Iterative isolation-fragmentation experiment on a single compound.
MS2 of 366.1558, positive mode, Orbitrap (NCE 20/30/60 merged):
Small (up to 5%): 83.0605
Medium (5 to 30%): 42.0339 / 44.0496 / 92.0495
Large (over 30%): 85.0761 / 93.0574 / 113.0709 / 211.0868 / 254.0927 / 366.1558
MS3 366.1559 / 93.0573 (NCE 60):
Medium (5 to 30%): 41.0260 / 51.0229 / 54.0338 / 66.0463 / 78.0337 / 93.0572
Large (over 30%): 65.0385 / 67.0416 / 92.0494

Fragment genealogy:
C19H20N5O3+, minus C13H13N4O3 gives C6H7N+
ADDUCT	[M+H]+
FORMULA	C19H19N5O3
SMILES	CN1CC(c2nc(-c3cccc(OCc4cccnc4)c3)no2)NCC1=O
